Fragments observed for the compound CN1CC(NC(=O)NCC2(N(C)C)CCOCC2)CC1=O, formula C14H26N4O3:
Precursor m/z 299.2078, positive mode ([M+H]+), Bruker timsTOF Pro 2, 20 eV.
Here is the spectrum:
97.0648	70	C6H9O+
98.0600	267	C5H8NO+
114.0917	60	C6H12NO+
115.0869	37	C5H11N2O+
127.0873	67	C6H11N2O+
142.1226	26	C8H16NO+
157.0977	627	C7H13N2O2+
159.1494	148	C8H19N2O+
224.1400	39	C11H18N3O2+
254.1501	357	C12H20N3O3+
299.2081	999	C14H27N4O3+
CCS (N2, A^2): 171.4
